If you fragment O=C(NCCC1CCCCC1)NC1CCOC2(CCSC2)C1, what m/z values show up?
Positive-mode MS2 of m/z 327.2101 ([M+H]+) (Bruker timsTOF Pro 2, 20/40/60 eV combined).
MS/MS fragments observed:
intense (>30%) | 171.150 [C9H19N2O+],174.095 [C8H16NOS+],327.211 [C17H31N2O2S+]
moderate (5-30%) | 93.071 [C7H9+],97.012 [C5H5S+],105.071 [C8H9+],127.058 [C7H11S+],157.069 [C8H13OS+]
